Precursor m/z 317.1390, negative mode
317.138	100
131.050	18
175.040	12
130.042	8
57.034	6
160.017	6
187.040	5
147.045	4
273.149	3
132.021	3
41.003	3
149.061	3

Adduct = [M-H]-
Neutral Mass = 318.1467
Formula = C18H22O5
Precursor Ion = C18H21O5-
Neutral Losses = CO2 (carbon dioxide) to 273.149
Class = Macrolides and analogues / Zearalenones
Np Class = Polyketides / Macrolides
Smiles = CC1CCCC(=O)CCCC=Cc2cc(O)cc(O)c2C(=O)O1
Name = Zearalenone
Instrument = Orbitrap ID-X
Collision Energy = merged NCE 20/45/60
